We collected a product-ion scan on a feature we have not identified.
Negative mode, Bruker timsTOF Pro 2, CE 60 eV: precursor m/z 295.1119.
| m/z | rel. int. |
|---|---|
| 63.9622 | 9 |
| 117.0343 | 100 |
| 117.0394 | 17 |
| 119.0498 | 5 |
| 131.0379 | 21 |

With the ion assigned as [M-H]-, the free molecule has mass 295.1119 + 1.0073 = 296.1192.
33 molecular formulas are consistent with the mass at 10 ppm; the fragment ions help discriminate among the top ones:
C14H20N2O3S -1.0 ppm, 100%
C12H14F2N6O -1.8 ppm, 94%
C8H21N6O2PS +2.5 ppm, 100%
C10H19F2N4O2P -7.4 ppm, 94%
C10H16N8OS +8.1 ppm, 94%
Rather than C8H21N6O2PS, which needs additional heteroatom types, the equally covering C14H20N2O3S is selected (-1.0 ppm, RDBE 6).
The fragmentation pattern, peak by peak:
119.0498 C8H7O-, loss of C6H12N2O2S
117.0343 C8H5O-, loss of C6H14N2O2S
63.9622 O2S-, loss of C14H19N2O
Substructure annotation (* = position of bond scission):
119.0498 *c1cc2ccccc2o1
117.0343 *c1cc2ccccc2o1
Annotated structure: N-(1-aminohexan-2-yl)-1-benzofuran-2-sulfonamide (C14H20N2O3S), CCCCC(CN)NS(=O)(=O)c1cc2ccccc2o1
